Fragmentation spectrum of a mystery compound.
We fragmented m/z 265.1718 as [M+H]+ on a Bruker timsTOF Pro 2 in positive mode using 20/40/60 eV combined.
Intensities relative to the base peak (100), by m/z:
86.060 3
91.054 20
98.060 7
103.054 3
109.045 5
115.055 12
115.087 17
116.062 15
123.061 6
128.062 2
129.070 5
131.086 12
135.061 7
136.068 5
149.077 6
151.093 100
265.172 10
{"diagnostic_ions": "109.045 = fluorobenzyl; 91.054 = benzyl/tropylium", "formula": "C15H21FN2O", "rdbe": "6", "groups": "amide, secondary amine, benzene ring, pyrrolidine, aryl fluoride", "smiles": "Cc1cc(C(C)NC(=O)C2CCNC2)cc(C)c1F"}
